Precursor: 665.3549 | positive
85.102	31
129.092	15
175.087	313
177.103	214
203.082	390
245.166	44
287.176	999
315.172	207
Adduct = [2M+H]+
Neutral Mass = 332.1736
Formula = C18H24N2O4
Fragments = 287.176 C17H23N2O2+, 203.082 C11H11N2O2+, 175.087 C10H11N2O+
Groups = carboxylic acid, amide, lactam, benzene ring
Name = 2,2-diethyl-3-{[4-(2-oxopyrrolidin-1-yl)phenyl]carbamoyl}propanoic acid
Smiles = CCC(CC)(CC(=O)Nc1ccc(N2CCCC2=O)cc1)C(=O)O
Instrument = Bruker timsTOF Pro 2
Collision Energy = 60 eV
Ccs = 253.9
